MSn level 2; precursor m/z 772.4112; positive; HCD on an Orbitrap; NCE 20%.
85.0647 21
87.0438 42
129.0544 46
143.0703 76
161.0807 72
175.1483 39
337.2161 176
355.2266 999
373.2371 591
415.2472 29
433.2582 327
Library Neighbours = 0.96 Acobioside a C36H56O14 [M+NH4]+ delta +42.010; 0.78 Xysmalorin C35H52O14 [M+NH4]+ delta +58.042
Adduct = [M+NH4]+
Formula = C38H58O15
Rdbe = 10
Groups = ester, lactone, alcohol, methoxy, steroid-type tetracycle
Smiles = COC1C(O)C(C)OC(OC2C(CO)OC(OC3CC4CCC5C(CCC6(C)C(C7=CC(=O)OC7)CCC56O)C4(C)C(OC(C)=O)C3)C(O)C2O)C1O
